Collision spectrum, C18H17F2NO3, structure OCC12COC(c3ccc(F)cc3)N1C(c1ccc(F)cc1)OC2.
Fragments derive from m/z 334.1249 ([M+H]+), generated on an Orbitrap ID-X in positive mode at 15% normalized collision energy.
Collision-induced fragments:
86.0599 = 9 "C4H8NO+" | 109.0447 = 2 "C7H6F+" | 180.0821 = 2 "C10H11FNO+" | 210.0929 = 100 "C11H13FNO2+" | 334.1260 = 9 "C18H18F2NO3+"
